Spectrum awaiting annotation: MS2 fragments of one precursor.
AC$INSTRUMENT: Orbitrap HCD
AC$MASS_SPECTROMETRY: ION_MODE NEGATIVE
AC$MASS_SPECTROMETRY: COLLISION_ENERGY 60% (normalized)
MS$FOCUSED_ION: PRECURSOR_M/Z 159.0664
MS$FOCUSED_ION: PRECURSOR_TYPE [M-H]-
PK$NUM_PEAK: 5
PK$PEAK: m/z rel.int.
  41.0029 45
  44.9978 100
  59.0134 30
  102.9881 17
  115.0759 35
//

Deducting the [M-H]- adduct from the precursor gives 159.0664 + 1.0073 = 160.0737 Da.
The 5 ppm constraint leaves C7H12O4 alone (+0.7 ppm, RDBE 2).
Fragment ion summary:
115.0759 C6H11O2-, loss of carbon dioxide (CO2)
59.0134 C2H3O2-, loss of C5H8O2; acetate or sugar cross-ring ion
44.9978 CHO2-, loss of C6H10O2
41.0029 C2HO-, loss of C5H10O3
Answer: 3,3-DIMETHYLGLUTARIC ACID; C7H12O4; CC(C)(CC(=O)O)CC(=O)O
Which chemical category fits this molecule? Fatty acids and conjugates
